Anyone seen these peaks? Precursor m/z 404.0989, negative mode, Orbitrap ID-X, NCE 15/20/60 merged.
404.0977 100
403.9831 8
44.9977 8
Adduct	[M+Cl]-
Candidate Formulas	C17H18F3N3O3 (-1.4 ppm), C17H21ClF5N (+3.3 ppm), C10H23F4N5OS2 (+4.0 ppm), C14H27NO6S2 (+4.1 ppm), C23H16FN3O (+4.8 ppm); 49 CHNOPSFCl formulas within 5 ppm
Formula	C17H18F3N3O3
Smiles	CC1(C)C(=O)N(c2ccc(C#N)c(C(F)(F)F)c2)C(=O)N1CCCCO
